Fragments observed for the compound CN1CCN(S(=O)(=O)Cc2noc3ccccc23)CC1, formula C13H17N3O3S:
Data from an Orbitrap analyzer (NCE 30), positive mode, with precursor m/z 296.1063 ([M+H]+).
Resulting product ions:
strong (>30%): 101.1073 [C5H13N2+]
medium (5-30%): 58.0651 [C3H8N+] 99.0917 [C5H11N2+] 100.0995 [C5H12N2+] 150.0551 296.1069 [C13H18N3O3S+]
weak (<5%): 148.0395
